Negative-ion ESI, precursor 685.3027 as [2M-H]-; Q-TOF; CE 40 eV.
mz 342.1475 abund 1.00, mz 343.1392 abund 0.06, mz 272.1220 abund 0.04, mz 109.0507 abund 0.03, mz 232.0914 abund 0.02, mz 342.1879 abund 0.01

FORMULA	C16H18FN7O
FRAGMENTS	109.0507 C4H5N4-
SMILES	CC(C)(NC(=O)C1CCN(c2ccc(C#N)cc2F)C1)c1nnn[nH]1
